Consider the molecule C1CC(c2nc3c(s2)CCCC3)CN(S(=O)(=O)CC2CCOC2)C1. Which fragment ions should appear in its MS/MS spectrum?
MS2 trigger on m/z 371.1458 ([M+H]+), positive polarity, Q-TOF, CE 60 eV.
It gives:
140.053;0.36(C7H10NS+) 152.053;0.14(C8H10NS+) 153.061;0.16(C8H11NS+)
166.069;1.00(C9H12NS+) 179.076;0.14 192.084;0.43(C11H14NS+)
194.099;0.16(C11H16NS+)
